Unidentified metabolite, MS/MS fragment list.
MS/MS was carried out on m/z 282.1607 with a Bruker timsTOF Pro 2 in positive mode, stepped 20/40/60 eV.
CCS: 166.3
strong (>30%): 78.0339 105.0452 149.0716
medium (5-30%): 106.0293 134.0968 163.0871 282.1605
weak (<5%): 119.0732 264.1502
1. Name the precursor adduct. [M+H]+
2. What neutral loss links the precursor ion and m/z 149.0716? C9H11N
3. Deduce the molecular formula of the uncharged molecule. C17H19N3O
4. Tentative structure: CN1CCN(C(=O)c2ccccn2)C(c2ccccc2)C1
